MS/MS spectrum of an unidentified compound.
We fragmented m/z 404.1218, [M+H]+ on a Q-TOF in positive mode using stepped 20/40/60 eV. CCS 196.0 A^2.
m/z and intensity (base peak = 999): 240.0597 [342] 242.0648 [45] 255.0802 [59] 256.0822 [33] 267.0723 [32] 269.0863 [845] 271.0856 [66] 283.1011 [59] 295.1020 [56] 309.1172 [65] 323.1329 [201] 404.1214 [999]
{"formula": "C18H21N5O2S2", "smiles": "Cc1sc2nc(-c3cccnc3)nc(N3CCC(S(N)(=O)=O)CC3)c2c1C"}
